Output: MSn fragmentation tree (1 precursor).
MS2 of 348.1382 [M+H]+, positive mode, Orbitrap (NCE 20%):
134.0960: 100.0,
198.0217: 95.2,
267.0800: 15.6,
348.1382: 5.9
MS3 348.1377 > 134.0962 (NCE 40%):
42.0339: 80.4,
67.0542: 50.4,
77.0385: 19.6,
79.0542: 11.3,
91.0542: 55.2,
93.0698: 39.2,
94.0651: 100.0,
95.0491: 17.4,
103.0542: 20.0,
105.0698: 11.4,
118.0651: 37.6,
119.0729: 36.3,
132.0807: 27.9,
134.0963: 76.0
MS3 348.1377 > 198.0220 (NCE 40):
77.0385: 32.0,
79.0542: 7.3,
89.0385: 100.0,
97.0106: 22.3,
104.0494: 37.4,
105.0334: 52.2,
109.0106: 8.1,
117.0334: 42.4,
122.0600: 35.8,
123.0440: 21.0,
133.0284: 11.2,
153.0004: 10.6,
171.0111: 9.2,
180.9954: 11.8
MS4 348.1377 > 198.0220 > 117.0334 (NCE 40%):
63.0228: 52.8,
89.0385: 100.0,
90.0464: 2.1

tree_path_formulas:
C17H22N3O3S+ -(C8H10N2O3S)-> C9H12N+
C17H22N3O3S+ -(C9H14N2)-> C8H8NO3S+ -(H3NO2S)-> C8H5O+
Formula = C17H21N3O3S
Smiles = Cc1c(C(=O)N2CCCC2c2cccn2C)cccc1S(N)(=O)=O
